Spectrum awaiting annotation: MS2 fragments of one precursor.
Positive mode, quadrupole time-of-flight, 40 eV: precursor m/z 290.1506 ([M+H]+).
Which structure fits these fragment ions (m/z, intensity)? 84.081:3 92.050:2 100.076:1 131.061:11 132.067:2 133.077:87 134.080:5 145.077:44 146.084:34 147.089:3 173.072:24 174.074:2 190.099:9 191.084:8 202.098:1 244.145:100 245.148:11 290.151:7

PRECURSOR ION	C15H20N3O3+
FORMULA	C15H19N3O3
RDBE	8
SMILES	Cc1nc2ccccc2n1CC(=O)NC(C(=O)O)C(C)C
